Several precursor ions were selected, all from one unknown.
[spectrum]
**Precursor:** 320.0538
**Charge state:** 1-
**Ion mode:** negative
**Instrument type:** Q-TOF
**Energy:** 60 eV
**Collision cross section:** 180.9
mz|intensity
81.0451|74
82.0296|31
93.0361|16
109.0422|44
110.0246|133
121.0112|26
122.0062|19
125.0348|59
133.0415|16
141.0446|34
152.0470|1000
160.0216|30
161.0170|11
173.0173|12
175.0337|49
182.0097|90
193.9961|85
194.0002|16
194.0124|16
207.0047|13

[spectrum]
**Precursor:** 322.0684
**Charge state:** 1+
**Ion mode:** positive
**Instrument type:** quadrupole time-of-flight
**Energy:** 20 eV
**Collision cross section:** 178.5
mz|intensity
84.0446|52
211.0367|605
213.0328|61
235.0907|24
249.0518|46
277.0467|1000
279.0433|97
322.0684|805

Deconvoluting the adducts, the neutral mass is 321.0611 from 320.0538 as [M-H]-; 321.0611 from 322.0684 as [M+H]+.
Which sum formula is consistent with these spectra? C14H15N3O2S2. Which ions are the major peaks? from the [M+H]+ precursor, 277.0467 C13H13N2OS2+; 249.0518 C12H13N2S2+; 211.0367 C9H11N2S2+; 84.0446 C4H6NO+. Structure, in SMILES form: Cc1ccc(-c2nc(NC(=O)C3CCC(=O)N3)sc2C)s1.
